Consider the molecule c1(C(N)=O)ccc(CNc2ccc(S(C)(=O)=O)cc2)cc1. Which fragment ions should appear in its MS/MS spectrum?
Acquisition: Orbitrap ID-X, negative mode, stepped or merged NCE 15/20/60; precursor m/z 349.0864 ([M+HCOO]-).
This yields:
41.9981 67 CNO-
44.9977 354
61.9878 180
120.0451 80 C7H6NO-
223.0874 36 C14H11N2O-
239.0823 52
240.0901 37
303.0809 999 C15H15N2O3S-
